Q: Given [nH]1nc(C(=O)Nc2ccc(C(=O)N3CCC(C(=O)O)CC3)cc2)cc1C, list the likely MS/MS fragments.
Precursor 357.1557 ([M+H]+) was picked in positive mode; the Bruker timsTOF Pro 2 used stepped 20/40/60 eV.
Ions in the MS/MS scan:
92.0499 (0.05) C6H6N+; 109.0402 (0.39) C5H5N2O+; 120.0451 (0.42) C7H6NO+; 228.0777 (1.00) C12H10N3O2+; 249.1238 (0.15) C13H17N2O3+; 357.1563 (0.37) C18H21N4O4+
Ion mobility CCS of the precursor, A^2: 193.9
